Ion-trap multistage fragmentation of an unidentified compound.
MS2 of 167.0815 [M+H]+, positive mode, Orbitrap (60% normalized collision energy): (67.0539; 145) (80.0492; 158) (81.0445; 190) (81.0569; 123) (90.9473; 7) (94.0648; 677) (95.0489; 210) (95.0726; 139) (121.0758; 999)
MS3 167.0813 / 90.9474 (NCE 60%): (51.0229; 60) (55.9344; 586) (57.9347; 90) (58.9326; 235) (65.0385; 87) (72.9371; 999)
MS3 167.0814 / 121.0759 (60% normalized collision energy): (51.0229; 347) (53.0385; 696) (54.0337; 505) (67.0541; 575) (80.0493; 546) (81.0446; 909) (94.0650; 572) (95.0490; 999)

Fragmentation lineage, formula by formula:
C8H11N2O2+, minus CH2O2 gives C7H9N2+
- Elemental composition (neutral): C8H10N2O2
- SMILES: O=C(O)C1CCCc2[nH]ncc21
